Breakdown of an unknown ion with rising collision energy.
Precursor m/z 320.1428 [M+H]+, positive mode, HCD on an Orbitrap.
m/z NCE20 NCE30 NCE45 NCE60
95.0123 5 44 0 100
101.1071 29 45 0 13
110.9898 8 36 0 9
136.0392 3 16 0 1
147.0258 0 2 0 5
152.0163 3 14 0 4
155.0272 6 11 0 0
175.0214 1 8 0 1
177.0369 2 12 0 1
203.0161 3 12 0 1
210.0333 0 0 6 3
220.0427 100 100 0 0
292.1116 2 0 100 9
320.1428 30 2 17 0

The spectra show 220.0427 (C11H10NO2S+) as the strongest signal at low energy, with 95.0123 (C5H3O2+) taking its place at high energy.
fragments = 292.1116 C14H18N3O2S+, 220.0427 C11H10NO2S+, 203.0161 C11H7O2S+, 152.0163 C7H6NOS+, 136.0392 C7H6NO2+, 101.1071 C5H13N2+, 95.0123 C5H3O2+
formula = C16H21N3O2S
smiles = CN1CCN(C(CNC(=O)c2ccco2)c2ccsc2)CC1
